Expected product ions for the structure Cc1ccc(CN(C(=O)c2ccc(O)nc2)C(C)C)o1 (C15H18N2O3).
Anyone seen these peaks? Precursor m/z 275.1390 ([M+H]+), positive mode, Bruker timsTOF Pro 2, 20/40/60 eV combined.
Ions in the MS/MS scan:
# m/z;intensité
95.050;100
181.098;64
275.140;60
139.051;34
122.024;32
152.107;22
78.034;20
204.066;18
124.040;16
121.040;12
135.044;10
94.029;9
